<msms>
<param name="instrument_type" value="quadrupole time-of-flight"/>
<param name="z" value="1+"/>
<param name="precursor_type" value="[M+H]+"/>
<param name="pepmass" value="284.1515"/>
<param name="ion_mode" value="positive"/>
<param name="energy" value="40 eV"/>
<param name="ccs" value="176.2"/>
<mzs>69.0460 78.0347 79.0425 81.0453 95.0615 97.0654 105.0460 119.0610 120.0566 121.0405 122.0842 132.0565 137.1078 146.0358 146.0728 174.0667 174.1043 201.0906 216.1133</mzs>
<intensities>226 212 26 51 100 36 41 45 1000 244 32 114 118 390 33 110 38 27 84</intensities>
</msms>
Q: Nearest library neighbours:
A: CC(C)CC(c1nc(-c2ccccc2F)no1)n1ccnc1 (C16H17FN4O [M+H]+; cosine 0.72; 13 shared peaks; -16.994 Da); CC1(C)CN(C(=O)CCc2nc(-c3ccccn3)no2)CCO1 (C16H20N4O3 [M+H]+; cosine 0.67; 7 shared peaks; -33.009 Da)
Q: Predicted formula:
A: C15H17N5O
Q: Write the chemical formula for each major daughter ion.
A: 146.0358 C7H4N3O+, 137.1078 C8H13N2+, 120.0566 C6H6N3+, 78.0347 C5H4N+, 69.0460 C3H5N2+
Q: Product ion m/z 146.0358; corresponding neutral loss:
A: C8H14N2
Q: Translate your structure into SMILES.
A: c1nccn1C(CC(C)C)c1nc(-c2ccncc2)no1
